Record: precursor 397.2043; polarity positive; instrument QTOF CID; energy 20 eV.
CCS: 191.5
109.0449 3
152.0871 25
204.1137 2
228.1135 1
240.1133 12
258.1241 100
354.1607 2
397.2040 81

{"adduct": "[M+H]+", "formula": "C22H25FN4O2", "fragments": "258.1241 C14H16N3O2+, 240.1133 C14H14N3O+, 152.0871 C9H11FN+, 109.0449 C7H6F+", "rdbe": "12", "groups": "amide, tertiary amine, benzene ring, pyrazole, aryl fluoride", "smiles": "Cc1c(NC(=O)CCN(C)Cc2ccc(F)cc2)c(=O)n(-c2ccccc2)n1C"}
